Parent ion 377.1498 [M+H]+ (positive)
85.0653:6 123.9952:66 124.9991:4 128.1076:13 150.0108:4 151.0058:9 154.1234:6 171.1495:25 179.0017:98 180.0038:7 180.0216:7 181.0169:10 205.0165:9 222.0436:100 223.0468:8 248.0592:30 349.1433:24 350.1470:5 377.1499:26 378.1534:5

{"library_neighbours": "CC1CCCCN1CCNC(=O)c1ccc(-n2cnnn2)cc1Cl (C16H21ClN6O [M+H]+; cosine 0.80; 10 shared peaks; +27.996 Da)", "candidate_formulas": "C19H21FN2O5 (-2.5 ppm), C17H21ClN6O2 (+2.8 ppm), C13H25N6O3PS (-5.6 ppm); 111 CHNOPSFCl formulas within 10 ppm", "formula": "C17H21ClN6O2", "groups": "amide, tertiary amine, benzene ring, piperazine, aryl chloride", "smiles": "O=C(c1cc(Cl)ccc1-n1cnnn1)N1CCN(CC2CCCO2)CC1", "instrument": "Bruker timsTOF Pro 2", "collision_energy": "stepped 20/40/60 eV", "ccs": "187.8"}
